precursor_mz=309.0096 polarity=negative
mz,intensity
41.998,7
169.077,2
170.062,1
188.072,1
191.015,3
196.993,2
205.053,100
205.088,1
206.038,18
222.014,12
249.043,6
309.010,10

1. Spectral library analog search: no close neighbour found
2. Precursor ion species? [M-H]-
3. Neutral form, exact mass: 310.0179
4. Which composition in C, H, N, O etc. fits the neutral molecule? C13H11ClN2O3S
5. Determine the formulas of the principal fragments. 41.998 CNO-
6. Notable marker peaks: 41.998 = cyanate
7. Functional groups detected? benzene ring, aryl chloride
8. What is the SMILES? c1(=O)[nH]c(=O)sc(O)c1C(C)=NCc1cccc(Cl)c1
9. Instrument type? Orbitrap ID-X
10. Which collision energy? merged NCE 20/30/60
